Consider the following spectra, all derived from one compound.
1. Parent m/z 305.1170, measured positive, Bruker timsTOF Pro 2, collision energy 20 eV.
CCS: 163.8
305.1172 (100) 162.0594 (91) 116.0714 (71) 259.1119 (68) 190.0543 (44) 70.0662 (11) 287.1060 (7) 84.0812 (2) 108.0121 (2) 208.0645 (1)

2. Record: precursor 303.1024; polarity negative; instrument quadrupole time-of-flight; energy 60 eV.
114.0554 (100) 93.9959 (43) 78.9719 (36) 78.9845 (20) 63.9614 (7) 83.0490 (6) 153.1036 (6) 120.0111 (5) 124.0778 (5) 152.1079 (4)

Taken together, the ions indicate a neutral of 304.1097 from 305.1170 as [M+H]+, 304.1097 from 303.1024 as [M-H]-.
Neutral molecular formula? C12H20N2O5S
Assign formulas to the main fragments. from the [M+H]+ precursor, 259.1119 C11H19N2O3S+, 190.0543 C7H12NO3S+, 162.0594 C6H12NO2S+, 116.0714 C5H10NO2+, 70.0662 C4H8N+
Structure, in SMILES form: CS(=O)(=O)N1CCCC(C(=O)N2CCCC2C(=O)O)C1
